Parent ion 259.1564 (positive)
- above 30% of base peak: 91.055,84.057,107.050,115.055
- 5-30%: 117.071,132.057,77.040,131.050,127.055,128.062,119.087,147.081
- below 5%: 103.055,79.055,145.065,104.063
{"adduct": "[M+H]+", "candidate_formulas": "C11H19FN4O2 (-0.3 ppm), C14H18N4O (+4.1 ppm), C8H20F2N4O3 (-4.7 ppm), C11H22N4OS (-8.9 ppm), C9H18F4N4 (+9.2 ppm); 10 CHNOPSFCl formulas within 10 ppm", "formula": "C14H18N4O", "fragments": "132.057 C7H6N3+, 131.050 C9H7O+, 117.071 C9H9+, 115.055 C9H7+, 107.050 C7H7O+, 91.055 C7H7+, 84.057 C3H6N3+, 77.040 C6H5+", "diagnostic_ions": "91.055 = benzyl/tropylium, 77.040 = phenyl", "groups": "secondary amine, benzene ring", "smiles": "Cn1nncc1CNCC1CCOc2ccccc21", "instrument": "Bruker timsTOF Pro 2", "collision_energy": "60 eV"}
